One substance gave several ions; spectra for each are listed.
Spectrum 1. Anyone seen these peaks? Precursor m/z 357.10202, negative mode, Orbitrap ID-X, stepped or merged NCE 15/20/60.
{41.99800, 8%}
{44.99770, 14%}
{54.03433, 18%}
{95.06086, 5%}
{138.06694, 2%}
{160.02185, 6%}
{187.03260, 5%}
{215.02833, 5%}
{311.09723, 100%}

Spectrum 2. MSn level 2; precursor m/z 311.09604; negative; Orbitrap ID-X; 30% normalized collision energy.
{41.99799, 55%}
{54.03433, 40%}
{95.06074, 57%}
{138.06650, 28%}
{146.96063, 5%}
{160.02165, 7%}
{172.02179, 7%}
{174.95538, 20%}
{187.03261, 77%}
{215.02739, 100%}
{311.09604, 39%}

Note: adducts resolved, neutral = 312.1038 from 357.10202 as [M+HCOO]-, 312.1033 from 311.09604 as [M-H]-.
{"formula": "C16H16N4OS", "fragments": "from the [M-H]- precursor, 215.02739 C11H7N2OS-; 187.03261 C10H7N2S-; 138.06650 C6H8N3O-; 95.06074 C5H7N2-; 41.99799 CNO-", "smiles": "Cc1cc(C(=O)NCc2cccnc2-c2ccsc2)n(C)n1"}
